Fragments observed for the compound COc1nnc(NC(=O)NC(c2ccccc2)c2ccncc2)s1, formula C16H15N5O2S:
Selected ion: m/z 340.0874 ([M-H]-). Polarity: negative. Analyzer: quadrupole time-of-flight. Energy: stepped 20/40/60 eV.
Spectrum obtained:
strong (>30%): 97.982 [C2N3S-] 130.008 [C3H4N3OS-]
medium (5-30%): 66.010 72.987 [CHN2S-] 114.984 209.072 [C13H9N2O-] 251.094 276.090 308.062 [C15H10N5OS-] 340.088 [C16H14N5O2S-]
weak (<5%): 115.992 [C2H2N3OS-] 325.064 [C15H11N5O2S-]
